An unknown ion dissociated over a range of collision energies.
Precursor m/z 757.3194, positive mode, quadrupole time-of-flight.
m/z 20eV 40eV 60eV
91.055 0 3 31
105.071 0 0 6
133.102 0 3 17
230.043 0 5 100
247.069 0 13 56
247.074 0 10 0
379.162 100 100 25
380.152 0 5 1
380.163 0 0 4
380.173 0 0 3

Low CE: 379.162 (C20H22F3N2O2+) most intense. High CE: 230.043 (C10H7F3NO2+) most intense.
{"adduct": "[2M+H]+", "fragments": "379.162 C20H22F3N2O2+; 247.069 C10H10F3N2O2+; 230.043 C10H7F3NO2+", "formula": "C20H21F3N2O2", "smiles": "CC(=O)Nc1cc(C(=O)NCC(C)(C)c2ccccc2)cc(C(F)(F)F)c1"}
